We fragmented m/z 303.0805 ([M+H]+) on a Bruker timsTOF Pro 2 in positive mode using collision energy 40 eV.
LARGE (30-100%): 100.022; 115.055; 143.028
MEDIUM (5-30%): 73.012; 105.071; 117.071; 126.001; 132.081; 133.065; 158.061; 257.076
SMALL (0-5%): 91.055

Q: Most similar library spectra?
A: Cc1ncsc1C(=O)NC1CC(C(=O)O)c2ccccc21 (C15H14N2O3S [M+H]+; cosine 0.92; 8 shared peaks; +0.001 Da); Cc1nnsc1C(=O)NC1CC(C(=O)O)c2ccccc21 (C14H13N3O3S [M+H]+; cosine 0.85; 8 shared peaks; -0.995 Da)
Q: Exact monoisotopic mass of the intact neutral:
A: 302.0725
Q: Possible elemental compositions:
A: C7H16ClFN6O2S (+1.4 ppm), C15H14N2O3S (+2.4 ppm), C9H15N6O2PS (+5.8 ppm), C8H17ClFN4O3P (+7.1 ppm), C16H15O4P (+8.0 ppm); 58 CHNOPSFCl formulas within 10 ppm
Q: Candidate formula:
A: C15H14N2O3S
Q: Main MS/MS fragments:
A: 143.028 C5H7N2OS+; 115.055 C9H7+; 100.022 C4H6NS+
Q: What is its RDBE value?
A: 10
Q: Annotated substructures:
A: carboxylic acid; amide; benzene ring; thiazole
Q: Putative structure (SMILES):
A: Cc1ncsc1C(=O)NC1(C(=O)O)CCc2ccccc21
